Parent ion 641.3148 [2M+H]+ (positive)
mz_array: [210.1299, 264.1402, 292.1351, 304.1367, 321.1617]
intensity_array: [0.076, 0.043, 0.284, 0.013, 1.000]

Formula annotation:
C17H21FN2O3
Rings/DBs:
8
Instrument:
Bruker timsTOF Pro 2
CE:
40 eV
CCS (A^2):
240.8
